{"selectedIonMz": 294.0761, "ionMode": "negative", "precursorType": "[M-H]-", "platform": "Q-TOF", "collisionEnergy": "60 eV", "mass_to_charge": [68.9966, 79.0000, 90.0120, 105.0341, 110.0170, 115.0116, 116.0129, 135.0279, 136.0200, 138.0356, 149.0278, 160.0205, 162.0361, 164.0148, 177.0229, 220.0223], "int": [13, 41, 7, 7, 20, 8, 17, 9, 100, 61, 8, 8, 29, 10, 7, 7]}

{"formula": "C12H13F4NO3", "smiles": "COc1ccc(CNC(=O)COCC(F)(F)F)cc1F"}
